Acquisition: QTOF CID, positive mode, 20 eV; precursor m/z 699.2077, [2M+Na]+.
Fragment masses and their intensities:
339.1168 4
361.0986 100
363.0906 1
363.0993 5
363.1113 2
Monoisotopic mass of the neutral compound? 338.1089. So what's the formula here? C19H18N2O2S.
